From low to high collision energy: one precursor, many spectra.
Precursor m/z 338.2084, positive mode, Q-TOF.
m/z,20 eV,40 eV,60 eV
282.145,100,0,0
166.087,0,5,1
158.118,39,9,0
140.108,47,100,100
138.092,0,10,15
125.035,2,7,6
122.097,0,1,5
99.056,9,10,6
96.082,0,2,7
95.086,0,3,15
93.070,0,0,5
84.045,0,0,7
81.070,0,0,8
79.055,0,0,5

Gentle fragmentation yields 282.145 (C13H20N3O4+) as the main ion, while stronger fragmentation makes 140.108 (C8H14NO+) the main ion.
Adduct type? [M+H]+. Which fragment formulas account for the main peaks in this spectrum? 282.145 C13H20N3O4+, 158.118 C8H16NO2+, 140.108 C8H14NO+, 138.092 C8H12NO+, 95.086 C7H11+. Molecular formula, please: C17H27N3O4. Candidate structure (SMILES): Cc1cc(NC(=O)N2CCCCC2CCC(=O)OC(C)(C)C)no1.
